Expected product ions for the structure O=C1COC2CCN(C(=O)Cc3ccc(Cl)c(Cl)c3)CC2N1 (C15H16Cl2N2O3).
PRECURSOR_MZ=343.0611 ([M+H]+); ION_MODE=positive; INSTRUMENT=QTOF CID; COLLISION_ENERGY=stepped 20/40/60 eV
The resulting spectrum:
m/z,Intensity,annotation
70.066,0.03,C4H8N+
80.050,0.03,C5H6N+
82.066,0.26,C5H8N+
100.076,0.05,C5H10NO+
123.000,0.08,C7H4Cl+
128.071,0.04,C6H10NO2+
139.087,0.02,C7H11N2O+
157.098,0.53,C7H13N2O2+
158.977,1.00,C7H5Cl2+
343.061,0.83,C15H17Cl2N2O3+
